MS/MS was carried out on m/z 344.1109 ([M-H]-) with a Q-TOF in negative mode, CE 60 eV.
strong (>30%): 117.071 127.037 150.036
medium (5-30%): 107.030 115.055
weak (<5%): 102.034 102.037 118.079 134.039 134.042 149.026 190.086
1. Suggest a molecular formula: C19H17F2NO3
2. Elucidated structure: O=C(O)C1CN(C(=O)Cc2c(F)cccc2F)CC1c1ccccc1
